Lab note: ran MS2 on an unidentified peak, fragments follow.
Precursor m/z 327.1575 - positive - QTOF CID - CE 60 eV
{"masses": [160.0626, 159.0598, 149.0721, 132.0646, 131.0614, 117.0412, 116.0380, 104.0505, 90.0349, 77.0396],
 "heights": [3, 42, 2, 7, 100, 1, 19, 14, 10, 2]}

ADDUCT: [M+H]+
NEUTRAL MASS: 326.1491
PRECURSOR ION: C16H19N6O2+
FORMULA: C16H18N6O2
SMILES: COC1CC(c2ncn[nH]2)N(C(=O)c2ccc3c(c2)ncn3C)C1
